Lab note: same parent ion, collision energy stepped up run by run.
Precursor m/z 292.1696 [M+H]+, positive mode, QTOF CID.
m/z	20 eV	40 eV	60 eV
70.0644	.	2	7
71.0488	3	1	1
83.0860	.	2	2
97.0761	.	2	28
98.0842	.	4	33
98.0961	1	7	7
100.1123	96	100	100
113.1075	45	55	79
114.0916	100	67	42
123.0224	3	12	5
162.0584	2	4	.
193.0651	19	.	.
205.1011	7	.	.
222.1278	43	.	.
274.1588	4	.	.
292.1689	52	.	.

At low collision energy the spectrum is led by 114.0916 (C6H12NO+); at high energy, 100.1123 (C6H14N+) takes over.
{"formula": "C12H25N3O3S", "smiles": "CC(C)C(=O)NCCNS(=O)(=O)N1CCCCCC1"}
